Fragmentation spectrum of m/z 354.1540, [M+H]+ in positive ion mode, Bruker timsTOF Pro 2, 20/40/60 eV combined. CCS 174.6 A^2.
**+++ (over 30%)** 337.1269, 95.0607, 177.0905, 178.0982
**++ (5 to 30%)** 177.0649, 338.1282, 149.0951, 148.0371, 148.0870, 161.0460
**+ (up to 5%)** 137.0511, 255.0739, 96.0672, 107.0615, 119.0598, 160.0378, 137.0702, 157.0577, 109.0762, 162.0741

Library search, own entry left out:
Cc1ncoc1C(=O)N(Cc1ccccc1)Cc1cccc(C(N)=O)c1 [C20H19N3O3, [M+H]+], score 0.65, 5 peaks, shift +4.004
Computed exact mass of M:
353.1463
Molecular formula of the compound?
C16H18F3N5O
Annotate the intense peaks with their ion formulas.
337.1269 C16H16F3N4O+; 255.0739 C12H10F3N2O+; 178.0982 C9H12N3O+; 177.0649 C7H8F3N2+; 148.0870 C8H10N3+; 148.0371 C6H5F3N+; 137.0511 C7H6FN2+; 95.0607 C5H7N2+
What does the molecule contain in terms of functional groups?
lactam; secondary amine; pyridine; pyrazole; trifluoromethyl
In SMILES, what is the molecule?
Cn1cc(C2NC(=O)CCC2NCc2ncccc2C(F)(F)F)cn1
